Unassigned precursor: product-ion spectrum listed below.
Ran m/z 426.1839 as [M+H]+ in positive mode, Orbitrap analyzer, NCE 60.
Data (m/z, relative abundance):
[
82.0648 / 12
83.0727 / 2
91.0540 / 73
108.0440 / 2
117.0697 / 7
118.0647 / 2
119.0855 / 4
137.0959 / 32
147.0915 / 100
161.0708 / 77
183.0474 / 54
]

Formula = C23H27N3O3S
Name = 8-METHYL-3-[1-(4-PROPYLBENZENESULFONYL)PIPERIDIN-4-YL]-3,4-DIHYDROQUINAZOLIN-4-ONE
Smiles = CCCc1ccc(S(=O)(=O)N2CCC(n3cnc4c(C)cccc4c3=O)CC2)cc1
